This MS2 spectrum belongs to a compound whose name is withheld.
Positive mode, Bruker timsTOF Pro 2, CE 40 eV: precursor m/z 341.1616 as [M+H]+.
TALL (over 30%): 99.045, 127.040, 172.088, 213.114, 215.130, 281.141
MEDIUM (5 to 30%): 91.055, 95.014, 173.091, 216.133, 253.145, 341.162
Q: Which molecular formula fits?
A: C18H20N4O3
Q: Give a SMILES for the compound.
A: COC(=O)C1CC1C(=O)N1CCn2c(Cc3ccccc3)nnc2C1
Q: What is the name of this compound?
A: methyl 2-{3-benzyl-5H,6H,7H,8H-[1,2,4]triazolo[4,3-a]pyrazine-7-carbonyl}cyclopropane-1-carboxylate
